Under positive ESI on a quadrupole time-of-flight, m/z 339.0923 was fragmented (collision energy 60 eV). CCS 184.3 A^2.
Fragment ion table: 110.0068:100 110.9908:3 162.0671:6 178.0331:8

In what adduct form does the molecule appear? [M+H]+. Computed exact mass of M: 338.0837. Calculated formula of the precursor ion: C17H15N4O2S+. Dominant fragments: 178.0331 C9H8NOS+, 162.0671 C8H8N3O+. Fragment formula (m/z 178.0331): C9H8NOS+. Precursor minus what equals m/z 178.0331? C8H7N3O. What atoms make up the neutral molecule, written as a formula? C17H14N4O2S. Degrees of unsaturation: 13. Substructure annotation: benzene ring; thiophene. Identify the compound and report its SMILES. Cc1oc(-c2cccs2)nc1COc1ccccc1-c1nnc[nH]1.
